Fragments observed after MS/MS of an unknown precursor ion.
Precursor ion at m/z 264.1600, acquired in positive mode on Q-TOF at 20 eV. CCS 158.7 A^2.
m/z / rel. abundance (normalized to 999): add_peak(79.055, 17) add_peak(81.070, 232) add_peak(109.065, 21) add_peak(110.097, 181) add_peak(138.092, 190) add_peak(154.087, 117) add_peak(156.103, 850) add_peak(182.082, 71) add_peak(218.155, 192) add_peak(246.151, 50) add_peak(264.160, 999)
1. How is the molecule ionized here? [M+H]+
2. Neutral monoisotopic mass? 263.1521
3. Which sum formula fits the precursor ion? C15H22NO3+
4. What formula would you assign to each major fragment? 218.155 C14H20NO+; 156.103 C8H14NO2+; 138.092 C8H12NO+; 110.097 C7H12N+; 81.070 C6H9+
5. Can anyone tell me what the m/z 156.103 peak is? C8H14NO2+
6. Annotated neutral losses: CH2O2 (formic acid (or H2O + CO)) to 218.155
7. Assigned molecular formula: C15H21NO3
8. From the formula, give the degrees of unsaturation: 6
9. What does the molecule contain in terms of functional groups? carboxylic acid, amide, pyrrolidine
10. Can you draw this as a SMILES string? O=C(C1CC2CC2C1)N1CC2CCCC2(C(=O)O)C1
